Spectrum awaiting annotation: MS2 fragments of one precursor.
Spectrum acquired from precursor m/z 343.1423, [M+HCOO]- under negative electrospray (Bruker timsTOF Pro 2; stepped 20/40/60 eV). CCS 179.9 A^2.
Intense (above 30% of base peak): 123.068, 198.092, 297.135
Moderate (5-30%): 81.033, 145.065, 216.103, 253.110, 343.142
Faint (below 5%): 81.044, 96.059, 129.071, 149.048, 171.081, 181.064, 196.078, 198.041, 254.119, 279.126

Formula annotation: C16H18N4O2
Which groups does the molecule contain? amide; alcohol; benzene ring
In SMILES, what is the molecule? O=C(N1CCn2cnnc2C1)C1(O)CCc2ccccc2C1
